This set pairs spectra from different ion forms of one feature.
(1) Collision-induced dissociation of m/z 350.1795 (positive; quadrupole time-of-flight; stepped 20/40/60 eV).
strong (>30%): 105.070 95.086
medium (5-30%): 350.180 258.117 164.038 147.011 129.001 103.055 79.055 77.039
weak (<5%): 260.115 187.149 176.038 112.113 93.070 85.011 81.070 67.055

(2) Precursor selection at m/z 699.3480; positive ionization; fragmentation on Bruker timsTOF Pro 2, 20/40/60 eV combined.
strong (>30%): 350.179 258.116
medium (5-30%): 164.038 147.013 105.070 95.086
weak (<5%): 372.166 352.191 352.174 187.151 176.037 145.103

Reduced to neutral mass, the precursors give 349.1722 from 350.1795 as [M+H]+, 349.1704 from 699.3480 as [2M+H]+.
1. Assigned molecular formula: C19H27NO3S
2. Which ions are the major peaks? from the [2M+H]+ precursor, 350.179 C19H28NO3S+; 258.116 C12H20NO3S+; 164.038 C5H10NO3S+; 105.070 C8H9+; 95.086 C7H11+
3. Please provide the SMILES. Cc1ccccc1C1(CNC(=O)C2CCS(=O)(=O)C2)CCCCC1
